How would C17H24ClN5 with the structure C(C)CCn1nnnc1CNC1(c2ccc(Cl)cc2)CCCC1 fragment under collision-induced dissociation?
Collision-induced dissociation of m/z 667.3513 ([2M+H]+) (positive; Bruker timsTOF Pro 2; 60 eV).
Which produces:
<pre>
#1 179.063 (12.5) <C11H12Cl+>
#2 156.125 (100.0) <C6H14N5+>
#3 127.098 (28.8) <C5H11N4+>
#4 125.016 (5.2) <C7H6Cl+>
#5 100.062 (30.7) <C2H6N5+>
#6 71.036 (7.0) <CH3N4+>
</pre>
Collision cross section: 254.9
